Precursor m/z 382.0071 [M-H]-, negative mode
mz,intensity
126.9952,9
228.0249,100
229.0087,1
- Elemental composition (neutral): C15H8ClF6NO2
- m/z 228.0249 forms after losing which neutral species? C7H3ClO2
- Translate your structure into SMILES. O=C(Nc1cc(C(F)(F)F)cc(C(F)(F)F)c1)c1cc(Cl)ccc1O
- MS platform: Orbitrap ID-X
- Energy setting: NCE 60
